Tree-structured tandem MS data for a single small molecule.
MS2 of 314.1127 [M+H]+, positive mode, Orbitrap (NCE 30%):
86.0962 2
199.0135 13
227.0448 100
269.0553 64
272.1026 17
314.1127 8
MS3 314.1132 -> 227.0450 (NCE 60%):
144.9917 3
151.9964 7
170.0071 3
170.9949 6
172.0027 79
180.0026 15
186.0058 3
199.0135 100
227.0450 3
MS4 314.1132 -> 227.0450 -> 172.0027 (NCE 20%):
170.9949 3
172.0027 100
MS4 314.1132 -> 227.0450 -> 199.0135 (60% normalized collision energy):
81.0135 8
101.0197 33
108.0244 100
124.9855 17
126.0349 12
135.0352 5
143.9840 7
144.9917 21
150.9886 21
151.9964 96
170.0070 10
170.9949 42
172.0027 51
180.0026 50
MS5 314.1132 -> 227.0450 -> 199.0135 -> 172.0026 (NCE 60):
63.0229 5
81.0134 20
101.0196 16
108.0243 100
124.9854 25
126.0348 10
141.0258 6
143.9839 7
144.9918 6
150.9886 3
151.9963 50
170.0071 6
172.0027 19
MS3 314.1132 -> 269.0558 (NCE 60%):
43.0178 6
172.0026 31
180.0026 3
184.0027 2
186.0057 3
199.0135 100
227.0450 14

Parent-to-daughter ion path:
C14H18F2N3OS+ -(C4H9NO)-> C10H9F2N2S+ -(C3H5N)-> C7H4F2NS+
C14H18F2N3OS+ -(C4H9NO)-> C10H9F2N2S+ -(C2H4)-> C8H5F2N2S+ -(CHN)-> C7H4F2NS+
C14H18F2N3OS+ -(C2H7N)-> C12H11F2N2OS+
Which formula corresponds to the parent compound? C14H17F2N3OS. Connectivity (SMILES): CC(=O)N(CCCN(C)C)c1nc2c(F)cc(F)cc2s1.
